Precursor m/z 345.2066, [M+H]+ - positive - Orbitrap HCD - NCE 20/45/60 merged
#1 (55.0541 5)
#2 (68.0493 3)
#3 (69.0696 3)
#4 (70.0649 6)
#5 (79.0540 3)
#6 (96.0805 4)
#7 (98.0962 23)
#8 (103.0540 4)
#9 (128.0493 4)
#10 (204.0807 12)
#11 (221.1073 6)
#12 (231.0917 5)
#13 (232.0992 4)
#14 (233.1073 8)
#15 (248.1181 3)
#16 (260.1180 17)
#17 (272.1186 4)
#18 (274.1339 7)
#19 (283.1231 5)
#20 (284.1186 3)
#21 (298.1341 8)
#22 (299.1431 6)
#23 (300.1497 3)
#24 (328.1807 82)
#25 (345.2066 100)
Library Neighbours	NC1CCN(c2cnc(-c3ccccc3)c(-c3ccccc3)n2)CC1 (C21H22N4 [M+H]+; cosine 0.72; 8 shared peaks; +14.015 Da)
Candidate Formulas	C16H31F3O2S (-1.1 ppm), C9H29ClN10S (+2.1 ppm), C22H24N4 (-2.2 ppm); 17 CHNOPSFCl formulas within 5 ppm
Formula	C22H24N4
Neutral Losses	H3N (ammonia) to 328.1807
Groups	primary amine; benzene ring; piperidine
Smiles	NCC1CCN(c2cnc(-c3ccccc3)c(-c3ccccc3)n2)CC1
Name	1-(5,6-DIPHENYL-2-PYRAZINYL)-4-PIPERIDINEMETHANAMINE
